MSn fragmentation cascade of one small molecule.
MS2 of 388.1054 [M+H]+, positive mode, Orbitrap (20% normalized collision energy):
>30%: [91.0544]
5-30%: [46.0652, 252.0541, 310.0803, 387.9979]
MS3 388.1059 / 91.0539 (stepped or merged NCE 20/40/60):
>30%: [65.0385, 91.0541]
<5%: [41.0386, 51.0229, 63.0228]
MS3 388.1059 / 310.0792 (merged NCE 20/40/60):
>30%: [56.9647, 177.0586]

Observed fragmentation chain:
C19H19ClN3O4+, minus C12H12ClN3O4 gives C7H7+
{"formula": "C19H18ClN3O4", "smiles": "O=C1Nc2nc(Cl)ccc2C2(CCN(C(=O)OCc3ccccc3)CC2)O1"}
